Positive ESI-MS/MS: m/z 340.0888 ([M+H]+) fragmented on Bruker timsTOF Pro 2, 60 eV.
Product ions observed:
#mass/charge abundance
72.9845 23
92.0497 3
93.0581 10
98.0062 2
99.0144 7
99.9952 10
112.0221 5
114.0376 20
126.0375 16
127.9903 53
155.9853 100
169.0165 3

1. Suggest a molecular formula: C15H18ClN3O2S
2. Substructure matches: amide, pyridine, thiazole, aryl chloride
3. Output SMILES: CCOc1ncc(C(=O)N(C)Cc2cnc(CC)s2)cc1Cl
